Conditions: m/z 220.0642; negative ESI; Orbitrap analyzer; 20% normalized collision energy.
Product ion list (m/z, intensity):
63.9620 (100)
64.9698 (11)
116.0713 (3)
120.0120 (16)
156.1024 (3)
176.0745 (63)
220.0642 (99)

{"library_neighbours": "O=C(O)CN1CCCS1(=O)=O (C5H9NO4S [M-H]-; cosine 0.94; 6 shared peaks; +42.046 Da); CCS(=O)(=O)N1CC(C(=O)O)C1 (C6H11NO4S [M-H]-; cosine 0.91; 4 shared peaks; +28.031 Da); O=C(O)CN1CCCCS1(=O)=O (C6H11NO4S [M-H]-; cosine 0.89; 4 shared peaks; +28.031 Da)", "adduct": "[M-H]-", "formula": "C8H15NO4S", "fragments": "176.0745 C7H14NO2S-, 120.0120 C3H6NO2S-, 64.9698 HO2S-, 63.9620 O2S-", "neutral_losses": "CO2 (carbon dioxide) to 176.0745", "smiles": "CC(C)C(C(=O)O)N1CCCS1(=O)=O"}
